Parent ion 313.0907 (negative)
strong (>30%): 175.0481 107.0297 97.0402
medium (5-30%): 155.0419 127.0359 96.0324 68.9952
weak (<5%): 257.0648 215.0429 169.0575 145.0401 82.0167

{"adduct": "[M-H]-", "formula": "C13H13F3N4O2", "smiles": "o1nc(NC(=O)Cn2nc(C(F)(F)F)cc2C2CC2)cc1C", "name": "2-[5-cyclopropyl-3-(trifluoromethyl)-1H-pyrazol-1-yl]-N-(5-methyl-3-isoxazolyl)acetamide", "instrument": "Orbitrap ID-X", "collision_energy": "NCE 60%"}
